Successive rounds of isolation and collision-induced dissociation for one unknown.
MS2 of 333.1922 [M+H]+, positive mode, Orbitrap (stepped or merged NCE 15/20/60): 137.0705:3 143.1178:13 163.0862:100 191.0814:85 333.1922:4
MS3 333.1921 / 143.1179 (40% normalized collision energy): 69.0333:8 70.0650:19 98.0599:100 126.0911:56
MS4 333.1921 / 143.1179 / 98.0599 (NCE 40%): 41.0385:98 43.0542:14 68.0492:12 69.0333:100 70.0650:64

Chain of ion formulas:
C17H25N4O3+, minus C10H10N2O2 gives C7H15N2O+, minus C2H7N gives C5H8NO+
{"formula": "C17H24N4O3", "smiles": "CC(C(=O)NCCCN1CCCC1=O)n1nc2c(cc1=O)CCC2"}
